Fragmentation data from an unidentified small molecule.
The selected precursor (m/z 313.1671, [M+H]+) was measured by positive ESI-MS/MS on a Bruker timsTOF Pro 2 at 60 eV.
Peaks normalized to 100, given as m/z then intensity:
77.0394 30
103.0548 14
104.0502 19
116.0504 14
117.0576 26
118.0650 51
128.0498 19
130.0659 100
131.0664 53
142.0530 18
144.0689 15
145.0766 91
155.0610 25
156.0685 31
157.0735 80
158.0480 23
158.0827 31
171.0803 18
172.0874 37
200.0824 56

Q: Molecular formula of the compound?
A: C17H20N4O2
Q: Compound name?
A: N-(5-methyl-1-phenyl-1H-pyrazol-4-yl)-3-oxa-8-azabicyclo[3.2.1]octane-8-carboxamide
Q: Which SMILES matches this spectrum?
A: Cc1c(NC(=O)N2C3CCC2COC3)cnn1-c1ccccc1
